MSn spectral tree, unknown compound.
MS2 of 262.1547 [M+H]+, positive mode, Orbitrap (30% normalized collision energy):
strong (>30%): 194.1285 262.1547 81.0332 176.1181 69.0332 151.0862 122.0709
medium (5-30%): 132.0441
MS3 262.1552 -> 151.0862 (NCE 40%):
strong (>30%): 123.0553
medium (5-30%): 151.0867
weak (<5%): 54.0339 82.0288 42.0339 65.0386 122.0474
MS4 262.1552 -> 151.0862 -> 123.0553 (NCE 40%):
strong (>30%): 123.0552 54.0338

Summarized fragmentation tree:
C14H20N3O2+ -(C6H9NO)-> C8H11N2O+ -(C2H4)-> C6H7N2O+
Based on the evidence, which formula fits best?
C14H19N3O2
SMILES:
O=C(Nc1cccnc1N1CCC(O)CC1)C1CC1
